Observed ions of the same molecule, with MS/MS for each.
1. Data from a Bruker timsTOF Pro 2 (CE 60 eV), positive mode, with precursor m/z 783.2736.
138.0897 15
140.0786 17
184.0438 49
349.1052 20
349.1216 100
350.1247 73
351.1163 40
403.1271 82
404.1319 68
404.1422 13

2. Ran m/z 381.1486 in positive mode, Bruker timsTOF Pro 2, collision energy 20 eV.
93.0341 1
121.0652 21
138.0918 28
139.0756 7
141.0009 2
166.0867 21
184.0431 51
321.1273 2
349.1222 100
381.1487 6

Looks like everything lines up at 380.1422 from 783.2736 as [2M+Na]+, 380.1413 from 381.1486 as [M+H]+ neutral.
MolecularFormula: C18H24N2O5S. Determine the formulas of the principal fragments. from the [2M+Na]+ precursor, 349.1216 C17H21N2O4S+; 184.0438 C8H10NO2S+; 138.0897 C6H13NNaO+. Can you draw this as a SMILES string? COC(=O)C1C2CCC(C2)C1NC(=O)C(C)NS(=O)(=O)c1ccccc1.
